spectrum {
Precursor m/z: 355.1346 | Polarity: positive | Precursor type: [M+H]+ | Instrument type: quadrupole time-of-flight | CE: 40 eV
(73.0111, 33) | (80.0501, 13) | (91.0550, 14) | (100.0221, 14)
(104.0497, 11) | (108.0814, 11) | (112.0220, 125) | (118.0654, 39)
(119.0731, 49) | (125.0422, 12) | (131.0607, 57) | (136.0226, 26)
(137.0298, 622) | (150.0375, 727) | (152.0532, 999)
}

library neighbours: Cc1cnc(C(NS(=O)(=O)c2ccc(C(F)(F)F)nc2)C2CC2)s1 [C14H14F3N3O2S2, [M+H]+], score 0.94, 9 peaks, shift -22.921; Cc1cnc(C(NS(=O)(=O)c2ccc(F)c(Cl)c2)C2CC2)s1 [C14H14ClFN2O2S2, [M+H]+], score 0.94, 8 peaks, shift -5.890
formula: C17H18N6OS
rdbe: 12
smiles: n1nncn1-c1ccc(CC(=O)NC(c2ncc(C)s2)C2CC2)cc1
name: N-[cyclopropyl(5-methyl-1,3-thiazol-2-yl)methyl]-2-[4-(1H-1,2,3,4-tetrazol-1-yl)phenyl]acetamide
